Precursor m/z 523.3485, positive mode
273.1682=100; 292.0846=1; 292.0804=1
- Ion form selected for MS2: [2M+Na]+
- Formula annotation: C13H22N4O
- Which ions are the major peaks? 273.1682 C13H22N4NaO+
- How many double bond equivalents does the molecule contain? 5
- Instrument: Bruker timsTOF Pro 2
- Which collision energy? stepped 20/40/60 eV
- CCS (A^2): 238.0
